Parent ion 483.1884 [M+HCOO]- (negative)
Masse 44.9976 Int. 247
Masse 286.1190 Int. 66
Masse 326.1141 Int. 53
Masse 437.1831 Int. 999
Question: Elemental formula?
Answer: C23H26N4O5
Question: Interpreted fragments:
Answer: 437.1831 C23H25N4O5-; 326.1141 C17H16N3O4-; 286.1190 C15H16N3O3-
Question: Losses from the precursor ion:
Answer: CH2O2 (formic acid from the adduct) to 437.1831
Question: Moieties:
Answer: amide; benzene ring; furan; pyrimidine
Question: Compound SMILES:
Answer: O=C(CCn1c(=O)c2ccccc2n(CC(=O)NC2CCCC2)c1=O)NCc1ccco1
Question: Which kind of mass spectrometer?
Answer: Orbitrap ID-X
Question: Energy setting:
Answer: NCE 15%
